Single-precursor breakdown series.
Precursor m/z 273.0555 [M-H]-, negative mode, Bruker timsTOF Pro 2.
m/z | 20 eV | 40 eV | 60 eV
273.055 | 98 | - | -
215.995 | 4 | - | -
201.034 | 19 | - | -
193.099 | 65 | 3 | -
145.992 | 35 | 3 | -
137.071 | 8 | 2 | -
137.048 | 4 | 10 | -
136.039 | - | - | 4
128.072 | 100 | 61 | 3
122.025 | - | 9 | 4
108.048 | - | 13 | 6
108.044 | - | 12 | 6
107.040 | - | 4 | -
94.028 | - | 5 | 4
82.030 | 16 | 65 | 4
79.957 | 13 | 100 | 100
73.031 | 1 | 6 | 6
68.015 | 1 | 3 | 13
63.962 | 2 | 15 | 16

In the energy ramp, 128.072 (C6H10NO2-) starts as the base peak and 79.957 (O3S-) ends as it.
Interpreted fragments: 201.034 C7H9N2O3S-; 145.992 C4H4NO3S-; 128.072 C6H10NO2-; 108.048 C3H10NOS-; 108.044 C6H6NO-; 82.030 C4H4NO-; 79.957 O3S-; 68.015 C3H2NO-. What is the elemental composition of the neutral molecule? C10H14N2O5S. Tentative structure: CC(C(=O)O)N(C1CC1)S(=O)(=O)Cc1ccon1.
